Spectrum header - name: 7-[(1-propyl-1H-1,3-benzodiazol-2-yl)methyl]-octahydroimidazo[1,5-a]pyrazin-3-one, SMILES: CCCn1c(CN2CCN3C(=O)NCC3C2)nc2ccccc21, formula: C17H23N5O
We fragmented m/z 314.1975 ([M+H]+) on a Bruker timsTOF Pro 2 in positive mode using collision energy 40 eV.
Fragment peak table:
173.108 999
111.056 778
154.098 374
145.077 269
132.068 124
131.061 107
70.065 88
132.081 86
133.076 69
158.084 69
161.108 56
119.061 31
98.084 27
Collision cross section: 172.1
